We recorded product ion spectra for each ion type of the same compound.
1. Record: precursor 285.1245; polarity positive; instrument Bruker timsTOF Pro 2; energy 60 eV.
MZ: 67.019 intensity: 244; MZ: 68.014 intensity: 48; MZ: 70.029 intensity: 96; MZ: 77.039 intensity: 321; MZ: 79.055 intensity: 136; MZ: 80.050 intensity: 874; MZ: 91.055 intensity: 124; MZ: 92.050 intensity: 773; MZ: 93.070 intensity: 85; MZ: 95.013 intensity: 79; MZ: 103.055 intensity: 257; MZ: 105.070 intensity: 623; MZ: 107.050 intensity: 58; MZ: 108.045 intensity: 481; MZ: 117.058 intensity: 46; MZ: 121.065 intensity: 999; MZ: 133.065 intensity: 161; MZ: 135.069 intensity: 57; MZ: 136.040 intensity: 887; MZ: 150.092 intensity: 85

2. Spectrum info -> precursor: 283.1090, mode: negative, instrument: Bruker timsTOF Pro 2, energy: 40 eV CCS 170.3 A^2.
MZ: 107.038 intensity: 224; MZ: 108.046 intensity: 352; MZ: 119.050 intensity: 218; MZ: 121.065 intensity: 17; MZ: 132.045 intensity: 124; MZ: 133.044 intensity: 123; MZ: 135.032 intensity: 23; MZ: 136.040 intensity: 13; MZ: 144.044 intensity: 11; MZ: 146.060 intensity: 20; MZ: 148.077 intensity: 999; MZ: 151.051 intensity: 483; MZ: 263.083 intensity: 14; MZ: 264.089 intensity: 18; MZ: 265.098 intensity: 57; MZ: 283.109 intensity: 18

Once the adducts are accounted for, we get 284.1172 from 285.1245 as [M+H]+; 284.1163 from 283.1090 as [M-H]-.
{"formula": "C16H16N2O3", "fragments": "from the [M-H]- precursor, 151.051 C7H7N2O2-; 148.077 C9H10NO-; 119.050 C8H7O-; 108.046 C6H6NO-; 107.038 C6H5NO-", "name": "5-(7-hydroxy-1,2,3,4-tetrahydroisoquinoline-2-carbonyl)-2-methyl-1,4-dihydropyridin-4-one", "smiles": "C1c2cc(O)ccc2CCN1C(=O)c1c[nH]c(C)cc1=O"}
